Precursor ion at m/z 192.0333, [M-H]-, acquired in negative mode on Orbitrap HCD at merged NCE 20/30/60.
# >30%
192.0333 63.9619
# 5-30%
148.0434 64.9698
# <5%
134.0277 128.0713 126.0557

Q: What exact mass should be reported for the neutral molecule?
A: 193.0409
Q: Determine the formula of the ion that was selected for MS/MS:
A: C6H10NO4S-
Q: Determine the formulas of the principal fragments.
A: 148.0434 C5H10NO2S-, 64.9698 HO2S-, 63.9619 O2S-
Q: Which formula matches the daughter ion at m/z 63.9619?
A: O2S-
Q: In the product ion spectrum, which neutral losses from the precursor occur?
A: CO2 (carbon dioxide) to 148.0434
Q: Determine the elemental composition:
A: C6H11NO4S
Q: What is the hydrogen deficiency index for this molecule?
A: 2
Q: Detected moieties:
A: carboxylic acid; sulfonamide
Q: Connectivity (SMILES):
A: O=C(O)CN1CCCCS1(=O)=O
